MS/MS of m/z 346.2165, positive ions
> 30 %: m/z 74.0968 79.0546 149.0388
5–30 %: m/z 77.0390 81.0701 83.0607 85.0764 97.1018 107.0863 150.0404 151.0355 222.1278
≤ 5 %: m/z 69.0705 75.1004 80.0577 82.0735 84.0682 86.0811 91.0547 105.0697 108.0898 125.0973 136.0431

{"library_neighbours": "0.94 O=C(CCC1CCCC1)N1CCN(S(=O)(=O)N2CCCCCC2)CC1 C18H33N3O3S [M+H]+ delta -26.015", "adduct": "[M+H]+", "candidate_formulas": "C16H28F5NO (+0.3 ppm), C16H31N3O3S (+1.8 ppm), C16H31F4NS (-6.1 ppm); 24 CHNOPSFCl formulas within 10 ppm", "formula": "C16H31N3O3S", "smiles": "CCN(CC)S(=O)(=O)N1CCN(C(=O)CCC2CCCC2)CC1", "instrument": "Bruker timsTOF Pro 2", "collision_energy": "40 eV", "ccs": "184.5"}
